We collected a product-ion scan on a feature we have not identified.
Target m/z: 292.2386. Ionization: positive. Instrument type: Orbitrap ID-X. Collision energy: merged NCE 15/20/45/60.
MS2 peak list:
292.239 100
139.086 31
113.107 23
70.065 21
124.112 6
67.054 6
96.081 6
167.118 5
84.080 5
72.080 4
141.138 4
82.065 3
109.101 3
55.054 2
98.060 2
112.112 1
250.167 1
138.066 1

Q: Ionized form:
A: [M+H]+
Q: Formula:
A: C17H29N3O
Q: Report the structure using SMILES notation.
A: C1CCCN1C1CCN(C(=O)NCC23CCC(CC2)C3)C1
